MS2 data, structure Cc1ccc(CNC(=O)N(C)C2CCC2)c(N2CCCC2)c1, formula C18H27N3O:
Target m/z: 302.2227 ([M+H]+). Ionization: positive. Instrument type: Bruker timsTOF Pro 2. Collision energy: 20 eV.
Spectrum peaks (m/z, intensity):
112.0761, 9 <C6H10NO+>; 162.1286, 38 <C11H16N+>;
174.1285, 98 <C12H16N+>; 217.1343, 100 <C13H17N2O+>;
302.2236, 15 <C18H28N3O+>
